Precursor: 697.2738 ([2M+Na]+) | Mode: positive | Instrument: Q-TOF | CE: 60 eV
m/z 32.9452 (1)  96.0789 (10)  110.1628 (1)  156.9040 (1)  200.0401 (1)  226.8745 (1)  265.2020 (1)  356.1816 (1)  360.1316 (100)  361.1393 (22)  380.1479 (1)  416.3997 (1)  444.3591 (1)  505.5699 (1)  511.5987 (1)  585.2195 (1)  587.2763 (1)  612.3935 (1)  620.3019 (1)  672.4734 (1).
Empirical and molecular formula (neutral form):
C19H19N3O3
Fragment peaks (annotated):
360.1316 C19H19N3NaO3+; 96.0789 C4H11NNa+
Give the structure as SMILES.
Cc1nc2cc(NC(=O)c3ccccc3N3CCOCC3)ccc2o1
